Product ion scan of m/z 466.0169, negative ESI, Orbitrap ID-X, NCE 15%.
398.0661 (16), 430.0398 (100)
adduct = [M+Cl]-
candidate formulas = C17H19Cl2N3O4S (+0.4 ppm), C16H11ClFN9OS (-1.1 ppm), C19H12F3N5S2 (-2.6 ppm), C16H13F3N3O6P (-4.4 ppm); 140 CHNOPSFCl formulas within 5 ppm
formula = C17H19Cl2N3O4S
fragments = 430.0398 C17H18Cl2N3O4S-
smiles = O=S(=O)(NC1CCC(CO)CC1)c1ccc(-n2ncc(Cl)c(Cl)c2=O)cc1
